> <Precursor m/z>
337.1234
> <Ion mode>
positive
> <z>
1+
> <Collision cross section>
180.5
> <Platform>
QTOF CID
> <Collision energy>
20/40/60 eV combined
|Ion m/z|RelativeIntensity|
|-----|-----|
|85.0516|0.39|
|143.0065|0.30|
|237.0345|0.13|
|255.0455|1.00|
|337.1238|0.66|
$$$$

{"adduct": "[M+H]+", "formula": "C16H18ClFN4O", "smiles": "O=C(Cc1c(F)cccc1Cl)Nc1ncn(C2CCCCC2)n1"}
